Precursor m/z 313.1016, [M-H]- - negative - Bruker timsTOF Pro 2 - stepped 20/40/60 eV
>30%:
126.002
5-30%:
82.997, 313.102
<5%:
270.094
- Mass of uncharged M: 314.1089
- Precursor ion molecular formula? C17H17N2O2S-
- Which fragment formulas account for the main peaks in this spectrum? 126.002 C5H4NOS-; 82.997 C4H3S-
- Formula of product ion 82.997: C4H3S-
- Mass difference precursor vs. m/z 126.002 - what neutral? C12H13NO
- Anyone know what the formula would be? C17H18N2O2S
- What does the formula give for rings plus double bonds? 10
- Predicted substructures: amide; benzene ring; thiophene
- What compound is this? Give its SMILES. NC(=O)c1csc(C(=O)NC2(c3ccccc3)CCCC2)c1
